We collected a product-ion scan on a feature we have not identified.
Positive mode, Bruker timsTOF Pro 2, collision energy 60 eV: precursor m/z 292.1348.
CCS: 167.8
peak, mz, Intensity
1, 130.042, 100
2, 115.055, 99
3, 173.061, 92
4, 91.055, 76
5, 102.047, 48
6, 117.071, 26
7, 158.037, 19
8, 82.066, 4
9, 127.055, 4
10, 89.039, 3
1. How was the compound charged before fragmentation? [M+H]+
2. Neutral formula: C16H18FNO3
3. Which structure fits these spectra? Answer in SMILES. CCc1ccc2occ(C(=O)N3CC(F)CC3CO)c2c1
4. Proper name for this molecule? [(2S,4S)-1-(5-ethyl-1-benzofuran-3-carbonyl)-4-fluoropyrrolidin-2-yl]methanol
